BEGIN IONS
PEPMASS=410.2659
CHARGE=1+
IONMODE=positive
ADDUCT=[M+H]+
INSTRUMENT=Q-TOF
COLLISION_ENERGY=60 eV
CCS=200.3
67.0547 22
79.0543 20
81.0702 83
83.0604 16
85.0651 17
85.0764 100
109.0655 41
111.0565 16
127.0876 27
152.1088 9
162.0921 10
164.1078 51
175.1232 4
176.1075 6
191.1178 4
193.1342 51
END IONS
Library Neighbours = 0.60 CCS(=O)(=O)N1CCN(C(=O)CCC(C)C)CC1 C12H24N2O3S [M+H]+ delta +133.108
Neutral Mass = 409.2577
Candidate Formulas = C21H35N3O5 (+2.3 ppm), C21H38ClF2NO2 (+6.6 ppm), C17H37FN5O3P (-7.8 ppm), C24H37ClFNO (+9.4 ppm); 43 CHNOPSFCl formulas within 10 ppm
Formula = C21H35N3O5
Smiles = CN(C)C(=O)C1CN(C(=O)CC2(O)CCCC2)CCN1C(=O)CC1(O)CCCC1
